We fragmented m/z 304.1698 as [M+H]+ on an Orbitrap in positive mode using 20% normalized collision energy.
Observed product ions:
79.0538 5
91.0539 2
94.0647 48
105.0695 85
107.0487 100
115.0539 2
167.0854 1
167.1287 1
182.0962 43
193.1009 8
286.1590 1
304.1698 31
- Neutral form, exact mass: 303.1623
- what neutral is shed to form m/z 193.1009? C6H9NO
- Top-ranked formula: C21H21NO
- What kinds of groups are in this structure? alcohol; aniline nitrogen; benzene ring
- Compound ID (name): 3-Anilino-1,3-diphenyl-1-propanol
- Structural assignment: OC(CC(Nc1ccccc1)c1ccccc1)c1ccccc1
